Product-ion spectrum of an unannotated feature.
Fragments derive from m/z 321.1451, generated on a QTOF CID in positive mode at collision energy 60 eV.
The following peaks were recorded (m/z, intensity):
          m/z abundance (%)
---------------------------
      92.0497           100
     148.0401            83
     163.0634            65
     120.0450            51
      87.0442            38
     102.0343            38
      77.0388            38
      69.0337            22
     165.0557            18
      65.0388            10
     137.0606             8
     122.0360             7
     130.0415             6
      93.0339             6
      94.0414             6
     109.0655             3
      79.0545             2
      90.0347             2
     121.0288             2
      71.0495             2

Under [M+H]+, neutral M equals 321.1451 - 1.0073 = 320.1378 Da.
A 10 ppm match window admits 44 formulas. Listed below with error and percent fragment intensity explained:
C16H20N2O5 +1.9 ppm, 99%
C14H17FN6O2 -5.9 ppm, 96%
C9H17FN8O4 +6.7 ppm, 76%
C15H21N4O2P -7.5 ppm, 96%
C16H21ClN4O -8.0 ppm, 89%
The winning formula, C16H20N2O5, shows a +1.9 ppm deviation and RDBE 8.
The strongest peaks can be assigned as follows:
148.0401 C8H6NO2+, loss of C8H15NO3
137.0606 C8H9O2+, loss of C8H12N2O3
122.0360 C7H6O2+, loss of C9H15N2O3
94.0414 C6H6O+, loss of C10H15N2O4
93.0339 C6H5O+, loss of C10H16N2O4
87.0442 C4H7O2+, loss of C12H14N2O3
77.0388 C6H5+, loss of C10H16N2O5; phenyl
69.0337 C4H5O+, loss of C12H16N2O4
65.0388 C5H5+, loss of C11H16N2O5
Annotation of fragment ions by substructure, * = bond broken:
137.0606 *c1ccc(OC)c(OC)c1
87.0442 *OC1(*)CCOC1
69.0337 *C1(*)CCOC1
Identified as CCOC1(c2nnc(-c3ccc(OC)c(OC)c3)o2)CCOC1 (molecular formula C16H20N2O5).
